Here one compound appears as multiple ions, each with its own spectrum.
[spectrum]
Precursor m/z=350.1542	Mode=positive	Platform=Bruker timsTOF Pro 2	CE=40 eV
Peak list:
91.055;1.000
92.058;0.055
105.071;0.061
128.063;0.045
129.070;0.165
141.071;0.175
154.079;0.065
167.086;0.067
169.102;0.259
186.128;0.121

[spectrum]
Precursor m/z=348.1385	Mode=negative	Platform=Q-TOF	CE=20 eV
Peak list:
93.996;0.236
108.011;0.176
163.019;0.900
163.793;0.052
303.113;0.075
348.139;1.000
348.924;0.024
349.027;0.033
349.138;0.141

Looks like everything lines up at 349.1469 from 350.1542 as [M+H]+, 349.1458 from 348.1385 as [M-H]- neutral.
{"formula": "C17H23N3O3S", "fragments": "from the [M-H]- precursor, 163.019 C4H7N2O3S-, 93.996 CH4NO2S-", "smiles": "CNS(=O)(=O)CCNC(=O)N1C2C=C(c3ccccc3)CC1CC2"}
